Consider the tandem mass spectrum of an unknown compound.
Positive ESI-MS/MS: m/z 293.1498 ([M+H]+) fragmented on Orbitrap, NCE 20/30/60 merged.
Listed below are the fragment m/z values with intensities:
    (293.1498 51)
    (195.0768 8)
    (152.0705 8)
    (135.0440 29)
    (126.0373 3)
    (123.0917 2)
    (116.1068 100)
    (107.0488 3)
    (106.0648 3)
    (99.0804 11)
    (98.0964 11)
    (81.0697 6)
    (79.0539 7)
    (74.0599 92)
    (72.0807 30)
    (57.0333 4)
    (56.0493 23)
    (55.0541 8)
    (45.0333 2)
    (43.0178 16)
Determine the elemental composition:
C15H20N2O4
Structure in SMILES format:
CC1CC(NC(=O)NCc2cccc(C(=O)O)c2)C(C)O1
